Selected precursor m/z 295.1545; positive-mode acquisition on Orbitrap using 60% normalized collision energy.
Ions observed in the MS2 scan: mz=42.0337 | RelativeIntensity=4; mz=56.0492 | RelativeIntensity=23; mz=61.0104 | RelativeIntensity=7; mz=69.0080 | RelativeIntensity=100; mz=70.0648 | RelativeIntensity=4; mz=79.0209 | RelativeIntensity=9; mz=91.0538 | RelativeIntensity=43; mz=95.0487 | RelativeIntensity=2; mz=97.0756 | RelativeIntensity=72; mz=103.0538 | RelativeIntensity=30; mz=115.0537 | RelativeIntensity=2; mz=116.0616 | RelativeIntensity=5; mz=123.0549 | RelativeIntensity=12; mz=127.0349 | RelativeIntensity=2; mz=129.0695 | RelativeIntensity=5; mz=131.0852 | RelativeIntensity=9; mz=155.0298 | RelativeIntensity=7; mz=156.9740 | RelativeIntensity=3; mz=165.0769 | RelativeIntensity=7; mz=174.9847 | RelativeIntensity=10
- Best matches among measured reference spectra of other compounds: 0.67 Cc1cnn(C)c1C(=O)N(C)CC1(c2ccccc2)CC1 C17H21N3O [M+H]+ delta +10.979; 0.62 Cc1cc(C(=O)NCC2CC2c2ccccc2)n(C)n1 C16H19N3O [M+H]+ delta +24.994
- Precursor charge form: [M+H]+
- Formula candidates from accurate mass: C12H18F4N4 (+1.6 ppm), C14H24F2O2S (+2.4 ppm), C17H18N4O (-2.8 ppm); 11 CHNOPSFCl formulas within 5 ppm
- Composition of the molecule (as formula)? C17H18N4O
- What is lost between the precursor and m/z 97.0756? C12H10N2O
- Predicted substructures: benzene ring, pyrazole
- Name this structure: 5-(1,4-dimethyl-1H-pyrazol-5-yl)-3-(1-phenylcyclobutyl)-1,2,4-oxadiazole
- Suggested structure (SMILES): Cc1cnn(C)c1-c1nc(C2(c3ccccc3)CCC2)no1
